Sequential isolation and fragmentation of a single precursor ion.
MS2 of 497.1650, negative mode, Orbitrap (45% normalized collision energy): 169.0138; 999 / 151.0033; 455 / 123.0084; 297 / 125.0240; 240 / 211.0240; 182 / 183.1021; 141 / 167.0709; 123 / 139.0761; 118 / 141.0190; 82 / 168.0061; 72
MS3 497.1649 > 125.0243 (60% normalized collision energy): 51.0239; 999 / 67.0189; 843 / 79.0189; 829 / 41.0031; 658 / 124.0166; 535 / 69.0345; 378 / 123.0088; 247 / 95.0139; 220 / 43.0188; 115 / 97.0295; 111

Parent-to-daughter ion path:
C23H29O12- -(C17H24O9)-> C6H5O3-
{"adduct": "[M-H]-", "formula": "C23H30O12", "class": "Lipids and lipid-like molecules / Saccharolipids", "smiles": "CC(C)(O)C1CC=C(C(=O)OCC2OC(Oc3c(O)cc(C(=O)O)cc3O)C(O)C(O)C2O)CC1"}
